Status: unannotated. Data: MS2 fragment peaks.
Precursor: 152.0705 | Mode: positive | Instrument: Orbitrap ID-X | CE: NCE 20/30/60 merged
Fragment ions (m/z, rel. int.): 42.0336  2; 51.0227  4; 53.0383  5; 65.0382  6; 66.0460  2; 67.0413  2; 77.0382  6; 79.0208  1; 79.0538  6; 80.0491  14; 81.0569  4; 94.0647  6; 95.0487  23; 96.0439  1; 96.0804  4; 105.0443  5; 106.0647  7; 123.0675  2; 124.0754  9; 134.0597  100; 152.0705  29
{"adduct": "[M+H-H2O]+", "neutral_losses": "H2O (water) to 134.0597, CO (carbon monoxide) to 124.0754", "formula": "C8H11NO3", "smiles": "Cc1ncc(CO)c(CO)c1O", "name": "pyridoxine", "reported_from": "Homo sapiens, Escherichia coli"}
